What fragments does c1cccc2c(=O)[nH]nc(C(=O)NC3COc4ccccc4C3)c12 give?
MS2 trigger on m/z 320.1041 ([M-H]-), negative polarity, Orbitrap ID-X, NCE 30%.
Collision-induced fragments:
41.998   24%
144.045   3%
145.041   100%
173.036   7%
174.043   10%
185.036   3%
187.051   6%
188.046   29%
212.047   21%
213.054   38%
214.062   90%
302.094   21%
320.104   12%
